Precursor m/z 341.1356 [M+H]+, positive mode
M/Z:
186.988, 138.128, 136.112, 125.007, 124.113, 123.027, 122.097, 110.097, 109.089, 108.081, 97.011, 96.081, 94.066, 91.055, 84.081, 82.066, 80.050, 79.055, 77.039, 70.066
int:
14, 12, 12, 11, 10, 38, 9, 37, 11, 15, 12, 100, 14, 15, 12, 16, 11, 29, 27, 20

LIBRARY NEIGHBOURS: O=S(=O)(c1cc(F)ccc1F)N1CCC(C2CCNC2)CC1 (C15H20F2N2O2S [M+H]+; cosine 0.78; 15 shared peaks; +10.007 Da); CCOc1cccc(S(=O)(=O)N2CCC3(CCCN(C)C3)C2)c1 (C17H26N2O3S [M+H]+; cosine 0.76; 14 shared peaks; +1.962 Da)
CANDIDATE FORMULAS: C15H24Cl2F2N2 (-0.4 ppm), C24H20S (-0.7 ppm), C16H24N2O2S2 (+1.2 ppm), C13H22F6OS (-3.6 ppm), C21H21FOS (-4.1 ppm); 65 CHNOPSFCl formulas within 10 ppm
FORMULA: C16H24N2O2S2
SMILES: CSc1ccccc1S(=O)(=O)N1CCCC2CNCCCC21
INSTRUMENT: Bruker timsTOF Pro 2
COLLISION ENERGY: 60 eV
CCS: 173.8
